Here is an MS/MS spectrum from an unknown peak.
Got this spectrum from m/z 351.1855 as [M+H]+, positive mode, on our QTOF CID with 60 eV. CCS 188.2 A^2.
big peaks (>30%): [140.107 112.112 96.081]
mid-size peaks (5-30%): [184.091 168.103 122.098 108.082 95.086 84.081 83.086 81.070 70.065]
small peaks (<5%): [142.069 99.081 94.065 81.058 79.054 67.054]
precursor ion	C17H27N4O2S+
fragments	140.107 C8H14NO+; 112.112 C7H14N+; 96.081 C6H10N+
formula	C17H26N4O2S
rdbe	7
groups	amide, lactam, secondary amine, piperidine, thiazole
smiles	O=C(CN1CCCCCCC1=O)Nc1ncc(C2CCNCC2)s1
